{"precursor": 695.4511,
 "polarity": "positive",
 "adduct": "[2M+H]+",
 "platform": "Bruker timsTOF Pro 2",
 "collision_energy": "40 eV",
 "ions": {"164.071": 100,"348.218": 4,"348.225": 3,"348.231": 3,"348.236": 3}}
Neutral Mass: 347.2209
Formula: C19H29N3O3
Groups: amide, secondary amine, benzene ring, piperidine
Smiles: N1(C(=O)C(C)C)CCC(NCc2ccc(OCC(N)=O)cc2)C(C)C1
